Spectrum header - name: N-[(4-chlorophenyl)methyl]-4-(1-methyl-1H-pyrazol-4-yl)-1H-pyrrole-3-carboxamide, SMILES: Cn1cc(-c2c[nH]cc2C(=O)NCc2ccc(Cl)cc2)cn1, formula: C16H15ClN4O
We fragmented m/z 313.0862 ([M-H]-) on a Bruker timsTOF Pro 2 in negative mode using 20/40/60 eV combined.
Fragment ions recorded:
m/e | 313.0856 | 146.0717 | 131.0494 | 119.0610
height | 44 | 100 | 66 | 17
annotation | C16H14ClN4O- | C8H8N3- | - | -
CCS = 190.8
